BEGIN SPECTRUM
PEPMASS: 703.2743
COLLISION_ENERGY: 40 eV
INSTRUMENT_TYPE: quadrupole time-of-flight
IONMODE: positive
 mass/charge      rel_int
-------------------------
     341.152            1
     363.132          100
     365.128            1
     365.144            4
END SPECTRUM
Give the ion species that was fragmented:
[2M+Na]+
Q: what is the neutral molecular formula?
C19H20N2O4
Major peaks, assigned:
363.132 C19H20N2NaO4+
